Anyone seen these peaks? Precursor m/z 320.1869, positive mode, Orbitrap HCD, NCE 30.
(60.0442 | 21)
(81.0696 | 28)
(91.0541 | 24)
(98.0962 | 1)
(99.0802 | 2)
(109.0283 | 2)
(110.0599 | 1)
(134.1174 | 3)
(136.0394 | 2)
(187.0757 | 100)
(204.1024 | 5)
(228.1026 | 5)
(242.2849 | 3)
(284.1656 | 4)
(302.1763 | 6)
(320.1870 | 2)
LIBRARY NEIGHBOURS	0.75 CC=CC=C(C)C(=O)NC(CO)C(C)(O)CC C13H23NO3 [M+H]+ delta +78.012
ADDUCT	[M+H-H2O]+
CANDIDATE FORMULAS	C15H28FNO6 (+0.4 ppm), C11H27N7O3S (+1.7 ppm), C18H27NO5 (+3.8 ppm); 11 CHNOPSFCl formulas within 5 ppm
FORMULA	C18H27NO5
PRECURSOR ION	C18H26NO4+
FRAGMENTS	302.1763 C18H24NO3+, 187.0757 C12H11O2+, 91.0541 C7H7+, 81.0696 C6H9+, 60.0442 C2H6NO+
RDBE	6
CLASS	Benzene and substituted derivatives
SMILES	C(=O)(CC(O)CC(=O)Cc1ccccc1)NC(CO)CC(C)(C)O
